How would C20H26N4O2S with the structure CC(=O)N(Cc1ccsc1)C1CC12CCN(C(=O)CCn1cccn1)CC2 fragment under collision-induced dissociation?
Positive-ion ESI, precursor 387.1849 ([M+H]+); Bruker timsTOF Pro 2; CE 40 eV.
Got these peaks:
# Mass	INTENSITY
69.045	8.6
97.011	76.2
108.081	3.5
123.056	100.0
126.038	10.4
164.107	4.5
265.137	6.8
319.147	4.7
CCS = 191.3
